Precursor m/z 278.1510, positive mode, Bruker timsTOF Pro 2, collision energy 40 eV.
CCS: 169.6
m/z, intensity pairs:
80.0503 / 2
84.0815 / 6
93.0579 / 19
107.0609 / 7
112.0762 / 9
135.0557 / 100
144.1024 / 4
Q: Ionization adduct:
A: [M+H]+
Q: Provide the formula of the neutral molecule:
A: C14H19N3O3
Q: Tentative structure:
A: COC(=O)C1CCN(C(=O)NCc2ccncc2)CC1
